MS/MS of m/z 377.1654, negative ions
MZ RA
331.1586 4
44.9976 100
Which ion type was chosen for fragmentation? [M+HCOO]-. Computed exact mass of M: 332.1671. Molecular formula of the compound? C17H24N4OS. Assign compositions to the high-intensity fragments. 331.1586 C17H23N4OS-. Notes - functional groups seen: amide, pyrrolidine, thiophene, pyrimidine. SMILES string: CCc1cc2c(N3CCC(C(=O)NC(C)(C)C)C3)ncnc2s1. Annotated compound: N-tert-butyl-1-{6-ethylthieno[2,3-d]pyrimidin-4-yl}pyrrolidine-3-carboxamide. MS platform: Orbitrap ID-X. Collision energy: NCE 20%.
